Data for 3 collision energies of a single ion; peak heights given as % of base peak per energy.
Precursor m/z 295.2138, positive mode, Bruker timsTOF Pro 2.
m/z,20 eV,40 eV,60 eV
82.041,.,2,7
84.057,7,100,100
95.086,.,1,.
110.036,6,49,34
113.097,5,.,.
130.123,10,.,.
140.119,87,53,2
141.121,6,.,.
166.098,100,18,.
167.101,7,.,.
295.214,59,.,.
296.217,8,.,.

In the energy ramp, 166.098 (C8H12N3O+) starts as the base peak and 84.057 (C3H6N3+) ends as it.
Q: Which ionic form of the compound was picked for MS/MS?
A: [M+H]+
Q: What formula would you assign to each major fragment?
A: 166.098 C8H12N3O+, 140.119 C7H14N3+, 110.036 C4H4N3O+, 84.057 C3H6N3+
Q: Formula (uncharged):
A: C15H26N4O2
Q: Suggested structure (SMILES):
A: CCCCn1nccc1NC(=O)NC(C)C1CCOCC1
